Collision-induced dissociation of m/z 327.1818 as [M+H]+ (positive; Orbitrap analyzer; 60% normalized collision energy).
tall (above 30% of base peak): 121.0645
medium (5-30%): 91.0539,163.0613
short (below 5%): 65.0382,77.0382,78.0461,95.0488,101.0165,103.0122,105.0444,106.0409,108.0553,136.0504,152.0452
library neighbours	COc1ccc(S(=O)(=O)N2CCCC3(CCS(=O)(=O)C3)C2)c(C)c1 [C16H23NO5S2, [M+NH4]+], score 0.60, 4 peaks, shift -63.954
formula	C18H22N4O2
diagnostic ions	91.0539 = benzyl/tropylium
groups	methoxy; benzene ring; pyrazole
smiles	O=c1c2c(cnn2C(C)(C)C)c(C)nn1Cc1cccc(OC)c1
